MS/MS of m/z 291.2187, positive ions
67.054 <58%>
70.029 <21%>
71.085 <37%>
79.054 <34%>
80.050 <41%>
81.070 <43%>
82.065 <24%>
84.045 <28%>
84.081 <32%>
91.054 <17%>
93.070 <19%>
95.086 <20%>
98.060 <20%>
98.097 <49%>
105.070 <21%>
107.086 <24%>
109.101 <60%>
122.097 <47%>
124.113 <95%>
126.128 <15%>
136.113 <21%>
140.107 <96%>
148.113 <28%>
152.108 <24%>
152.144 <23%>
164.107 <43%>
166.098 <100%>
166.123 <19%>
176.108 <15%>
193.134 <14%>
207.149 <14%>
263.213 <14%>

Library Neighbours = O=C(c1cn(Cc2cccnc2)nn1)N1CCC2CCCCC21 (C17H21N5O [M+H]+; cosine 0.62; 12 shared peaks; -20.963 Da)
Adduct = [M+H]+
Candidate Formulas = C16H26N4O (+2.6 ppm), C14H31N2O2P (-3.1 ppm), C9H23FN10 (+7.9 ppm); 8 CHNOPSFCl formulas within 10 ppm
Formula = C16H26N4O
Fragments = 166.098 C8H12N3O+, 140.107 C8H14NO+, 124.113 C8H14N+, 122.097 C8H12N+, 109.101 C8H13+, 98.097 C6H12N+, 81.070 C6H9+, 67.054 C5H7+
Smiles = CC(C)CCn1cc(C(=O)N2CCC3CCCCC32)nn1
Name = 1-[1-(3-methylbutyl)-1H-1,2,3-triazole-4-carbonyl]-octahydro-1H-indole
Instrument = Bruker timsTOF Pro 2
Collision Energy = 40 eV
Ccs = 175.3
